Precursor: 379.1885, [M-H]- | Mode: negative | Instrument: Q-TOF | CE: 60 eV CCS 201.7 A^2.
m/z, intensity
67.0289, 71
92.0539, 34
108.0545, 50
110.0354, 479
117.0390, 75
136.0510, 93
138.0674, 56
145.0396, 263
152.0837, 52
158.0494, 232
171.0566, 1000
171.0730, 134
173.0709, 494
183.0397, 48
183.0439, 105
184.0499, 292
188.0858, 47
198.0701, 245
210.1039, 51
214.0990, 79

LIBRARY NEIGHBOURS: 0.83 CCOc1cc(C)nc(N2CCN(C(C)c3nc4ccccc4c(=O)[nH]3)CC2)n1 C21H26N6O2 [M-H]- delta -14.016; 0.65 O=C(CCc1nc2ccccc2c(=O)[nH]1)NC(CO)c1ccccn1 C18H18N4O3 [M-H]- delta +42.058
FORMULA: C20H24N6O2
FRAGMENTS: 184.0499 C10H6N3O-; 145.0396 C8H5N2O-; 136.0510 C6H6N3O-; 110.0354 C4H4N3O-; 67.0289 C3H3N2-
GROUPS: tertiary amine; benzene ring; piperazine; pyrimidine
SMILES: CCOc1ccnc(N2CCN(C(C)c3nc4ccccc4c(=O)[nH]3)CC2)n1
